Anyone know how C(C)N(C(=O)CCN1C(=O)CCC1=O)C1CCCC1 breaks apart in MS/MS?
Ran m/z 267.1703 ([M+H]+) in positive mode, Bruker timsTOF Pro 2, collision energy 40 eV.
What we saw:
82.0277  5 C4H4NO+
84.0444  10 C4H6NO+
84.0811  15 C5H10N+
114.1281  16 C7H16N+
126.0555  65 C6H8NO2+
154.0503  100 C7H8NO3+
